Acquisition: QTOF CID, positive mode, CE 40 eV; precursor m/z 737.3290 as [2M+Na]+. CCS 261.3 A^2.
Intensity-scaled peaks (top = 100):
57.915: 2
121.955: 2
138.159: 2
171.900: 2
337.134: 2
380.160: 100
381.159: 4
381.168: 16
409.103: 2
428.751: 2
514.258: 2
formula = C19H23N3O4
